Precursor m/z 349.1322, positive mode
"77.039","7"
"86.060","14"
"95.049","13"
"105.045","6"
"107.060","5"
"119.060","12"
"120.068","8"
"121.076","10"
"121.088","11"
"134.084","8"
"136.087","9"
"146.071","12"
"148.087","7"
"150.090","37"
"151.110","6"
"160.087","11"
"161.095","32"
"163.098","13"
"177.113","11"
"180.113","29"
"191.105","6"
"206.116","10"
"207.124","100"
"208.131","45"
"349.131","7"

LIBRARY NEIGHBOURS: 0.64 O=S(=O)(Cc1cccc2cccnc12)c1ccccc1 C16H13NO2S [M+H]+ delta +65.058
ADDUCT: [M+H]+
FORMULA: C16H20N4O3S
FRAGMENTS: 208.131 C10H16N4O+; 207.124 C10H15N4O+; 180.113 C9H14N3O+; 163.098 C8H11N4+; 161.095 C9H11N3+; 150.090 C7H10N4+; 146.071 C8H8N3+; 86.060 C4H8NO+
SMILES: C1CN(c2cc(C)nc(CNS(=O)(=O)c3ccccc3)n2)CCO1
INSTRUMENT: Orbitrap ID-X
COLLISION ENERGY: NCE 60
